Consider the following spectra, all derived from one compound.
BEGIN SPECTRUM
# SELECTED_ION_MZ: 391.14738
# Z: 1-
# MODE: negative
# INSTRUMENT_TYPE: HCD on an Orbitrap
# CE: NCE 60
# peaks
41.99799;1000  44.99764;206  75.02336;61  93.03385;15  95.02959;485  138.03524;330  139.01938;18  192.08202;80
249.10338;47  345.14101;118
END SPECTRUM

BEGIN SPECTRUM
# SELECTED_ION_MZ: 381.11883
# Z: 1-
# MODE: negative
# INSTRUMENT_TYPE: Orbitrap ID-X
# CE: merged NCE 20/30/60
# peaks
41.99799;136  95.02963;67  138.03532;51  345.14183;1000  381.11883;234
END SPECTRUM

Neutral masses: 346.1492 from 391.14738 as [M+HCOO]-, 346.1494 from 381.11883 as [M+Cl]-.
Formula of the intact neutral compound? C19H20F2N2O2. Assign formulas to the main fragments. from the [M+Cl]- precursor, 345.14183 C19H19F2N2O2-, 95.02963 C6H4F-, 41.99799 CNO-. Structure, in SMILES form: C(C)(C)(CNC(=O)c1cccc(F)c1)CNC(=O)c1cccc(F)c1.
